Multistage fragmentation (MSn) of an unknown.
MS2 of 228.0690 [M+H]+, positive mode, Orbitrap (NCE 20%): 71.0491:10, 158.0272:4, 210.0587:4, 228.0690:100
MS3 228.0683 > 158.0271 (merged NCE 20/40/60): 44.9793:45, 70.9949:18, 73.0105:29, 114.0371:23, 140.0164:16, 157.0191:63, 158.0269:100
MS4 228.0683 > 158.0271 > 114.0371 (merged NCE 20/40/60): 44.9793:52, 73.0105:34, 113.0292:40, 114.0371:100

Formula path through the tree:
C10H14NO3S+ -(C4H6O)-> C6H8NO2S+ -(CO2)-> C5H8NS+
Q: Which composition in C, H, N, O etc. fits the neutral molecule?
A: C10H13NO3S
Q: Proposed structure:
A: C1CCC(c2nc(C)c(C(=O)O)s2)CO1
Q: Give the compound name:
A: 4-methyl-2-(oxan-3-yl)-1,3-thiazole-5-carboxylic acid
